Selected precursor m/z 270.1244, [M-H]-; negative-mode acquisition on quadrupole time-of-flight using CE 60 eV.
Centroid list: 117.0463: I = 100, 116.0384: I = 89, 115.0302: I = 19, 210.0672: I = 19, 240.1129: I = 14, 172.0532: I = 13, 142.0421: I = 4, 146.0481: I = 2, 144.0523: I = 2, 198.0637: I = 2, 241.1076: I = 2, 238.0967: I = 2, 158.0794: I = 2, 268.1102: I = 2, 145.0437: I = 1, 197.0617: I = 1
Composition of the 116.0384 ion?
C7H4N2-
Empirical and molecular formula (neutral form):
C15H17N3O2
Does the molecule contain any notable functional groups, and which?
amide; alcohol; benzene ring; piperidine; pyrrolidine; imidazole
SMILES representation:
O=C(c1cccc2[nH]c(CO)nc12)N1CC2CCC1C2
Identify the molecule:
(4-{2-azabicyclo[2.2.1]heptane-2-carbonyl}-1H-1,3-benzodiazol-2-yl)methanol
